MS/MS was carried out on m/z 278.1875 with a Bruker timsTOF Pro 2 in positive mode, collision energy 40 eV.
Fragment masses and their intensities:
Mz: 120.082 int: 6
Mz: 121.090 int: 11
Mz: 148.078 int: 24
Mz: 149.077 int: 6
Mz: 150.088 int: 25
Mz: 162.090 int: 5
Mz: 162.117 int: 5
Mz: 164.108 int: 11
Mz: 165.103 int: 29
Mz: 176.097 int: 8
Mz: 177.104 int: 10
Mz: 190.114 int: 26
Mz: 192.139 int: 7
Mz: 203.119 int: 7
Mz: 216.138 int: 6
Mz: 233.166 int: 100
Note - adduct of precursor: [M+H]+. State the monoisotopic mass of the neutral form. 277.1790. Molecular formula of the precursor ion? C15H24N3O2+. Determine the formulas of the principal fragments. 233.166 C14H21N2O+; 165.103 C9H13N2O+; 148.078 C9H10NO+. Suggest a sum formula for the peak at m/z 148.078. C9H10NO+. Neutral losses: CH3NO (formamide (or NH3 + CO)) to 233.166. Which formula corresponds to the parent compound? C15H23N3O2. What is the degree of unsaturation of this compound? 6. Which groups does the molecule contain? amide, pyridine. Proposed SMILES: CC(C)c1ccc(C(=O)NC(C(N)=O)C(C)(C)C)cn1.
